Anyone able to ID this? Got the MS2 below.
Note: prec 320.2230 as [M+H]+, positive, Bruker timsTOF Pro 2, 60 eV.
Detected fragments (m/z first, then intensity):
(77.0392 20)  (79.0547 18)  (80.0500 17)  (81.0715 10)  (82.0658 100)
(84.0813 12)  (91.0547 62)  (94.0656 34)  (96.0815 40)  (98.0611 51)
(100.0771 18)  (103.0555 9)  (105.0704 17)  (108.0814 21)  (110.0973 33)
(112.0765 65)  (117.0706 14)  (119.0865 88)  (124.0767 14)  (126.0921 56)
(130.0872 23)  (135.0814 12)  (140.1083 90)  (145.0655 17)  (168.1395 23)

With [M+H]+ as the ion type, we get M = 320.2230 - 1.0073 = 319.2157.
For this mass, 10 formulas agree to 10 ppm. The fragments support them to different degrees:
C19H29NO3 +3.1 ppm, 99%
C13H30N5O2P +6.3 ppm, 71%
C12H26FN7O2 +7.9 ppm, 72%
Best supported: C19H29NO3, mass error +3.1 ppm, RDBE 6.
MS2 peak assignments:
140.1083 C8H14NO+, loss of C11H16O2
126.0921 C7H12NO+, loss of C12H18O2
119.0865 C9H11+, loss of C10H19NO3
112.0765 C6H10NO+, loss of C13H20O2
98.0611 C5H8NO+, loss of C14H22O2
91.0547 C7H7+, loss of C12H23NO3
82.0658 C5H8N+, loss of C14H22O3
Product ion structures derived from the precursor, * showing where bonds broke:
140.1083 *CN1CCOC2(CCC2)C1
126.0921 *N1CCOC2(CCC2)C1
119.0865 *c1c(C)ccc(C)c1C
The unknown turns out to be 1-{5-oxa-8-azaspiro[3.5]nonan-8-yl}-3-(2,3,6-trimethylphenoxy)propan-2-ol; its formula is C19H29NO3 and its SMILES is Cc1ccc(C)c(OCC(O)CN2CCOC3(CCC3)C2)c1C.
Stereochemistry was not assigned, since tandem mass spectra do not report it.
